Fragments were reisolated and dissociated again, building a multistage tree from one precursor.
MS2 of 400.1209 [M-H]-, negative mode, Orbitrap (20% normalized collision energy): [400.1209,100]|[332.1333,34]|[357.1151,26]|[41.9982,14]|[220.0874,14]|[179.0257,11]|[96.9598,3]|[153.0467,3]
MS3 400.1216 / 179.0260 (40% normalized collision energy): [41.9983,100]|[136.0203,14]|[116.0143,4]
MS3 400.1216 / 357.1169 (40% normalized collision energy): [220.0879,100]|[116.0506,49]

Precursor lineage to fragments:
C22H15FN5O2-, minus C14H11N3 gives C8H4FN2O2-
C22H15FN5O2-, minus CHNO gives C21H14FN4O-
{"formula": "C22H16FN5O2", "smiles": "N(C(=O)c1cn(-c2ccccc2)nc1-c1ccncc1)c1ccc(F)c(C(N)=O)c1"}
